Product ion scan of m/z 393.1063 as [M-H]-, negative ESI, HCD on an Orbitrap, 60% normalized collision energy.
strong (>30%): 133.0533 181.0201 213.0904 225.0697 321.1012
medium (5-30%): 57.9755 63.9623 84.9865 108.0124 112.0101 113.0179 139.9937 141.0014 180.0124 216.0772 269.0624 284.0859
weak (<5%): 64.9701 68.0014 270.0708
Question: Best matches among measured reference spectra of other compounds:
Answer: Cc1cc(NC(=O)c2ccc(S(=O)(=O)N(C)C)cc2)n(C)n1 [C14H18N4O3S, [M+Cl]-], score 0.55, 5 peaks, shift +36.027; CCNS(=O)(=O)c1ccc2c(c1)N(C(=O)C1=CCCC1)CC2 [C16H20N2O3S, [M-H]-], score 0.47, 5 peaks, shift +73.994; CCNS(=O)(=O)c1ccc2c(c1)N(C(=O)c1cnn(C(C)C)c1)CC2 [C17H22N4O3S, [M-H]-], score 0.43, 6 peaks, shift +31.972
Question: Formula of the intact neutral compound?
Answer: C17H22N4O3S2
Question: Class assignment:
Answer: Pyrrolidines / Phenylpyrrolidines
Question: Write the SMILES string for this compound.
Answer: Cc1cnc(NC(=O)c2cc(S(=O)(=O)N(C)C)ccc2N2CCCC2)s1
